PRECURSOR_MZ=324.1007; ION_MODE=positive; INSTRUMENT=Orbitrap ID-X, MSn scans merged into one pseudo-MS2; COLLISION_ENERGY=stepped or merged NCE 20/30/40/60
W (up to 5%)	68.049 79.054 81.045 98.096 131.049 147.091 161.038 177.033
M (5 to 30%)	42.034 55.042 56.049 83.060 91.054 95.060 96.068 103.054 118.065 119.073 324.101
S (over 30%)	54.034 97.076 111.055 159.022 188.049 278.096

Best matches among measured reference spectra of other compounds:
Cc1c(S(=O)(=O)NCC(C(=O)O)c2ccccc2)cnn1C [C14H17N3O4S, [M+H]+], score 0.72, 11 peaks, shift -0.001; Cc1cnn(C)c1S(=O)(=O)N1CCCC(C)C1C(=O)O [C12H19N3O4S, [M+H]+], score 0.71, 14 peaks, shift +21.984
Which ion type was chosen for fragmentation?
[M+H]+
Neutral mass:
323.0940
Which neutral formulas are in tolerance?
C9H15ClF5N5 (-0.6 ppm), C17H14ClN5 (-1.1 ppm), C14H17N3O4S (-1.7 ppm), C15H18NO5P (+3.6 ppm), C22H13NO2 (-3.7 ppm); 32 CHNOPSFCl formulas within 5 ppm
What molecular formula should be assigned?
C14H17N3O4S
For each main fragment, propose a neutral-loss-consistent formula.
278.096 C13H16N3O2S+; 188.049 C6H10N3O2S+; 159.022 C5H7N2O2S+; 119.073 C8H9N+; 118.065 C8H8N+; 97.076 C5H9N2+; 95.060 C5H7N2+; 83.060 C4H7N2+
Tentative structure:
Cc1cnn(C)c1S(=O)(=O)NCC(C(=O)O)c1ccccc1
